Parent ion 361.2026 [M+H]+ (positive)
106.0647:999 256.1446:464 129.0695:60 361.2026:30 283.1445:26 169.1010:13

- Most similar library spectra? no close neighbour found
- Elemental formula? C22H24N4O
- Proposed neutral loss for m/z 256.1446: C7H7N
- Substructures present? amide, benzene ring, pyridine, pyrazole
- Connectivity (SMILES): c1cc(CCn2ccc(NC(=O)C3(c4ccccc4C)CCC3)n2)ccn1
- MS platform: Orbitrap ID-X
- Collision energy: NCE 15%
